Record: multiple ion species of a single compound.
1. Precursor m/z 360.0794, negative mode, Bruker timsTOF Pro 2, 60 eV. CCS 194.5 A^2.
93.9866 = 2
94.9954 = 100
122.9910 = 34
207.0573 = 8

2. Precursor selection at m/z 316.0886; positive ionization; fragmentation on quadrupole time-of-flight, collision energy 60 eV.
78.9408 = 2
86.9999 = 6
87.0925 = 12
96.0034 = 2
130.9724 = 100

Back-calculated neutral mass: 315.0812 from 360.0794 as [M+HCOO]-, 315.0813 from 316.0886 as [M+H]+.
Question: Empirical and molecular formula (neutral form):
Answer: C13H18ClN3O2S
Question: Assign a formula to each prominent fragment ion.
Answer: from the [M+H]+ precursor, 130.9724 C5H4ClS+, 87.0925 C4H11N2+
Question: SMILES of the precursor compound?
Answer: CCNC(=O)N1CCN(C(=O)Cc2ccc(Cl)s2)CC1
